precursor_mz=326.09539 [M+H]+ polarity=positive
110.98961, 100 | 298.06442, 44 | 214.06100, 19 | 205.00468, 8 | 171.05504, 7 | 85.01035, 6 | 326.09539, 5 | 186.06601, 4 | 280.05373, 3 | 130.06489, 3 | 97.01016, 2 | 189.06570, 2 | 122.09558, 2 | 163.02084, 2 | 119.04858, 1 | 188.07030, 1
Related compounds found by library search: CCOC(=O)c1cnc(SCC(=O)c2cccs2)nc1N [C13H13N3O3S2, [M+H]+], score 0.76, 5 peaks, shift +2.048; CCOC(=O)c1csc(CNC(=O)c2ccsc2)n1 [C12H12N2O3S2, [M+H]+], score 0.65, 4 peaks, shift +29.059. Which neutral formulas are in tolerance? C7H19ClF2N5O3P (-0.3 ppm), C15H17FNO4P (+0.6 ppm), C17H15N3O2S (-1.2 ppm), C19H16ClNO2 (+3.6 ppm); 34 CHNOPSFCl formulas within 5 ppm. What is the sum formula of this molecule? C17H15N3O2S. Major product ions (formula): 298.06442 C15H12N3O2S+, 214.06100 C11H8N3O2+, 171.05504 C10H7N2O+, 110.98961 C5H3OS+, 85.01035 C4H5S+. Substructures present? amide, benzene ring, thiophene. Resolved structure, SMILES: CCOc1ccc(-c2cccc(NC(=O)c3cccs3)c2)nn1. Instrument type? Orbitrap ID-X. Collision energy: NCE 45%.
